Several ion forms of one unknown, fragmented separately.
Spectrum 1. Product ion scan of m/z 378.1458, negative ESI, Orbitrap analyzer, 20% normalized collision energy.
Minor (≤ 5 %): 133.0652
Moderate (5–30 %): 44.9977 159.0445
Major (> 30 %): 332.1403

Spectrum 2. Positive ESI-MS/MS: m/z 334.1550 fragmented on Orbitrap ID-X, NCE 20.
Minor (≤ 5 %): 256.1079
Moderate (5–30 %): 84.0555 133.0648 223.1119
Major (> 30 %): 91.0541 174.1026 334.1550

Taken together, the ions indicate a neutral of 333.1476 from 378.1458 as [M+HCOO]-; 333.1477 from 334.1550 as [M+H]+.
Question: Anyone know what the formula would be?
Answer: C20H19N3O2
Question: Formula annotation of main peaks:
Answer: from the [M+HCOO]- precursor, 332.1403 C20H18N3O2-, 159.0445 C10H7O2-, 133.0652 C9H9O-
Question: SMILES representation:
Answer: O=C(Nc1cnn(Cc2ccccc2)c1)C1CCOc2ccccc21
